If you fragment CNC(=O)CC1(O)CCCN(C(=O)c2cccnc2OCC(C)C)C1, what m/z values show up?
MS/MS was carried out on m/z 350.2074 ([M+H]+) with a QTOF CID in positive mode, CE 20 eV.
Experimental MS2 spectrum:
122.024 145 C6H4NO2+
138.092 90 C8H12NO+
151.051 47 C7H7N2O2+
155.118 417 C8H15N2O+
178.087 130 C10H12NO2+
219.114 24 C12H15N2O2+
245.093 73 C13H13N2O3+
258.125 61 C14H16N3O2+
276.135 999 C14H18N3O3+
294.145 795 C14H20N3O4+
332.198 47 C18H26N3O3+
350.208 218 C18H28N3O4+
CCS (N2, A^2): 182.3
